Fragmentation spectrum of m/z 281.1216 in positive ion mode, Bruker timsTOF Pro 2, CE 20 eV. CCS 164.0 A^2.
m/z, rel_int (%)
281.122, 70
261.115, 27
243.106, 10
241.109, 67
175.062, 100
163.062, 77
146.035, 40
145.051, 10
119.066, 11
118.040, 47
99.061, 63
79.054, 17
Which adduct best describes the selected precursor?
[M+H]+
Which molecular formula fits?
C13H14F2N4O
Any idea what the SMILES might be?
CC1(C)C(CNC(=O)c2ncnc3[nH]ccc23)C1(F)F
